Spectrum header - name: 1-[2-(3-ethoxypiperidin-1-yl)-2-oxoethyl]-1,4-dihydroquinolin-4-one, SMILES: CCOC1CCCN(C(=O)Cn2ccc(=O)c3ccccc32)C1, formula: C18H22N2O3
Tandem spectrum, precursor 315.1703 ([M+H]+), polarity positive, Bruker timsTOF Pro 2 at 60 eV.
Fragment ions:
65.0385=7 (C5H5+) | 67.0415=25 (C4H5N+) | 70.0651=28 (C4H8N+) | 77.0385=11 (C6H5+) | 80.0493=32 (C5H6N+) | 81.0566=12 (C5H7N+) | 82.0651=100 (C5H8N+) | 84.0809=45 (C5H10N+) | 96.0810=48 (C6H10N+) | 98.0969=51 (C6H12N+) | 103.0548=11 | 104.0503=6 (C7H6N+) | 114.0918=9 (C6H12NO+) | 130.0659=71 (C9H8N+) | 132.0452=22 | 142.1230=13 (C8H16NO+) | 158.0602=56 (C10H8NO+) | 159.0671=37 (C10H9NO+)
